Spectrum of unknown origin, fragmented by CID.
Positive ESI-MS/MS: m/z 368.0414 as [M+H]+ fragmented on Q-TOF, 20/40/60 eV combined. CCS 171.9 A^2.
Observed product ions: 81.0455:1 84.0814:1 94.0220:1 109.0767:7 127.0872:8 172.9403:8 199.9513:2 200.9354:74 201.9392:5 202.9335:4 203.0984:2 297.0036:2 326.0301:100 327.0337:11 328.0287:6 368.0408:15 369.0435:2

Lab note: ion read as [M+H]+, so M = 368.0414 - 1.0073 = 367.0341 Da.
Allowing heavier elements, C15H15BrFN3O2 fits at +2.6 ppm (RDBE 9).
The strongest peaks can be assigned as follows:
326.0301 C13H14BrFN3O+, loss of ketene (C2H2O)
172.9403 C6H3BrF+, loss of C9H13N3O2
Thus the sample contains 1-{3-[5-(4-bromo-2-fluorophenyl)-1,2,4-oxadiazol-3-yl]piperidin-1-yl}ethan-1-one (C15H15BrFN3O2), drawn as CC(=O)N1CCCC(c2noc(-c3ccc(Br)cc3F)n2)C1.
